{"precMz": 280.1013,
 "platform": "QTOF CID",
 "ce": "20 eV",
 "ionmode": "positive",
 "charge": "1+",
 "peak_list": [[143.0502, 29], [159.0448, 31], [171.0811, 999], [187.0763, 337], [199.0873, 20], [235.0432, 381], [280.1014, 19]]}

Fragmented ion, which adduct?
[M+H]+
What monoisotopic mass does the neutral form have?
279.0929
Formula:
C14H17NO3S
Parent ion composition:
C14H18NO3S+
Assign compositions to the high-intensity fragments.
235.0432 C12H11O3S+, 171.0811 C12H11O+
Which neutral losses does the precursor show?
C2H7N (dimethylamine or ethylamine) to 235.0432
Enter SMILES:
CCOc1ccc2cc(S(=O)(=O)N(C)C)ccc2c1
